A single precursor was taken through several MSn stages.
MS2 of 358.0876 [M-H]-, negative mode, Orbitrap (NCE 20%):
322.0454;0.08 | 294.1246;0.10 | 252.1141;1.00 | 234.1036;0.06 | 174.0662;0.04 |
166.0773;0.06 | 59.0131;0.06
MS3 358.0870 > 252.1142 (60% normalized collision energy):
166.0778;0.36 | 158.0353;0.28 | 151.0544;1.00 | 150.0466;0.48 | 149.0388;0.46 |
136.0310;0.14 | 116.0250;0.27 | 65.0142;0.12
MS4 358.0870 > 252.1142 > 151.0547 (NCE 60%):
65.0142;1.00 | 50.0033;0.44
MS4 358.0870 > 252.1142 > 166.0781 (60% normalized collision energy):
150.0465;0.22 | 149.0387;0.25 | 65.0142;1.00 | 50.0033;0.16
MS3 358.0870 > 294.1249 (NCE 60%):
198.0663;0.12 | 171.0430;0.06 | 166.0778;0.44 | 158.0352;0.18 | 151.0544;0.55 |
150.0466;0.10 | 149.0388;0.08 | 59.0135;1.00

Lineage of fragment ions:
C14H17FN3O5S- -(C2H2O3S)-> C12H15FN3O2- -(C4H6O2)-> C8H9FN3-
C14H17FN3O5S- -(O2S)-> C14H17FN3O3-
Which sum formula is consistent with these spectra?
C14H18FN3O5S
Give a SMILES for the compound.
CC(=O)OC(C)(C)C(=O)Nc1cc2c(cc1F)N(C)S(=O)(=O)N2C
